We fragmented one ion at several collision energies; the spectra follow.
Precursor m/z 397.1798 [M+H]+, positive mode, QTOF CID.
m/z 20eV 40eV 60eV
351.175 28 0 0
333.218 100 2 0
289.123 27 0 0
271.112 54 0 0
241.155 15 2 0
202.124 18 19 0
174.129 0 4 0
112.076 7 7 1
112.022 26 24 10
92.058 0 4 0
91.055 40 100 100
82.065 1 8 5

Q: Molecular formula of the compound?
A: C19H28N2O5S
Q: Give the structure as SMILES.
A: CCC(C)C(NC(=O)C1CCN(S(=O)(=O)Cc2ccccc2)CC1)C(=O)O
